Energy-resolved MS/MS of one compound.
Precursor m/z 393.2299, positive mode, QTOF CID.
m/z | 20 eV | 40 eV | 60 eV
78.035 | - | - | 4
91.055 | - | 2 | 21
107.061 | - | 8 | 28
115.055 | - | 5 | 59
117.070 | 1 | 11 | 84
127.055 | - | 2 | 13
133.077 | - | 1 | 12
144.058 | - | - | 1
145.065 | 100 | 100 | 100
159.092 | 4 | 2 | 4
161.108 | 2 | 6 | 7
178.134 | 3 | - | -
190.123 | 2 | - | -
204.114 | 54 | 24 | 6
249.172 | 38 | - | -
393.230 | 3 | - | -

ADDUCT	[M+H]+
FRAGMENTS	249.172 C13H21N4O+, 204.114 C11H14N3O+, 145.065 C10H9O+, 133.077 C8H9N2+, 127.055 C10H7+, 117.070 C9H9+, 115.055 C9H7+, 107.061 C6H7N2+
FORMULA	C23H28N4O2
SMILES	CCN(C(=O)NC1CCN(c2ccccn2)CC1)C(C)c1cc2ccccc2o1
NAME	3-[1-(1-benzofuran-2-yl)ethyl]-3-ethyl-1-[1-(pyridin-2-yl)piperidin-4-yl]urea
